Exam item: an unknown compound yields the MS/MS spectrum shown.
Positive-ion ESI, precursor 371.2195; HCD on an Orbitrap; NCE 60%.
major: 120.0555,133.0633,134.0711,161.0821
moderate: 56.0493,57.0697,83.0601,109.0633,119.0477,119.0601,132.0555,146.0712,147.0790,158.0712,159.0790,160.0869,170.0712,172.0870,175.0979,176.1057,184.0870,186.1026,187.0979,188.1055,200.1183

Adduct [M+H]+ -> M = 371.2195 - 1.0073 = 370.2122 Da
Formula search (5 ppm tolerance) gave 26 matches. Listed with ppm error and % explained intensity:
C19H26N6O2 +1.3 ppm, 100%
C16H27FN6O3 -1.7 ppm, 86%
C17H31N4O3P -3.1 ppm, 86%
C18H31ClN4O2 -3.6 ppm, 59%
C14H27ClN10 +3.7 ppm, 86%
Fragment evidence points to C19H26N6O2; deviation +1.3 ppm, 10 rings plus double bonds.
Fragment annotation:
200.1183 C12H14N3+, loss of C7H13N3O2
186.1026 C11H12N3+, loss of C8H15N3O2
160.0869 C9H10N3+, loss of C10H17N3O2
159.0790 C9H9N3+, loss of C10H18N3O2
158.0712 C9H8N3+, loss of C10H19N3O2
119.0601 C7H7N2+, loss of C12H20N4O2
83.0601 C4H7N2+, loss of C15H20N4O2
57.0697 C4H9+, loss of C15H18N6O2; butyl cation
56.0493 C3H6N+, loss of C16H21N5O2
Here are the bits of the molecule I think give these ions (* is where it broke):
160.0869 *c1cccc(N2CCN(*)CC2)n1
159.0790 *c1cccc(N2CCN(*)CC2)n1
158.0712 *c1cccc(N2CCN(*)CC2)n1
83.0601 *N1CCN(*)CC1
Identified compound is tert-butyl 4-[6-(4-cyclopropyl-1H-1,2,3-triazol-1-yl)pyridin-2-yl]piperazine-1-carboxylate; C19H26N6O2; CC(C)(C)OC(=O)N1CCN(c2cccc(-n3cc(C4CC4)nn3)n2)CC1
